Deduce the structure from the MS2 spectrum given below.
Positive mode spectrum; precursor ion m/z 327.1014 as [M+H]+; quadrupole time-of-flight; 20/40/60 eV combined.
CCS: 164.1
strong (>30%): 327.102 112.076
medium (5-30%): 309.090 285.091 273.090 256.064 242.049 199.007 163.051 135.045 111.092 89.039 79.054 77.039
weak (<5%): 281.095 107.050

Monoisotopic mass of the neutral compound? 326.0936. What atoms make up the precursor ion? C14H19N2O5S+. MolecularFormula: C14H18N2O5S. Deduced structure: CN1CCN(S(=O)(=O)c2ccc(CC(=O)O)cc2)CCC1=O.
